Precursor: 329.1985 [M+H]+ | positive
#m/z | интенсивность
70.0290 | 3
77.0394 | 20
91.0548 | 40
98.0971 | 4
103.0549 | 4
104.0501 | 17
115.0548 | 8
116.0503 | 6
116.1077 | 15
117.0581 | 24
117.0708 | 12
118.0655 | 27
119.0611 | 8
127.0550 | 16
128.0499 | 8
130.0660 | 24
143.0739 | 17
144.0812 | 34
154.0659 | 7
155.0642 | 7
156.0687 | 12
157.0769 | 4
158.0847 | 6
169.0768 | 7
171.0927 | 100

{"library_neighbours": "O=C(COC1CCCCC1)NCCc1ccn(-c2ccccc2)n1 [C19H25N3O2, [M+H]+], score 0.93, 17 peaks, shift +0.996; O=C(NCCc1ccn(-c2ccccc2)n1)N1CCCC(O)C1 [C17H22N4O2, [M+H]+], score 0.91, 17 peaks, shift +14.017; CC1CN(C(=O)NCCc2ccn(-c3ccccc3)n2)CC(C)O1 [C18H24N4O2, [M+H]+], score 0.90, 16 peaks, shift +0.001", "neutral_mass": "328.1899", "formula": "C18H24N4O2", "precursor_ion": "C18H25N4O2+", "fragments": "171.0927 C11H11N2+; 169.0768 C11H9N2+; 158.0847 C10H10N2+; 156.0687 C10H8N2+; 154.0659 C11H8N+; 128.0499 C9H6N+; 116.1077 C6H14NO+; 77.0394 C6H5+", "diagnostic_ions": "77.0394 = phenyl", "smiles": "C(CNC(=O)N1CCOC(C)(C)C1)c1ccn(-c2ccccc2)n1", "instrument": "Bruker timsTOF Pro 2", "collision_energy": "60 eV", "ccs": "179.0"}
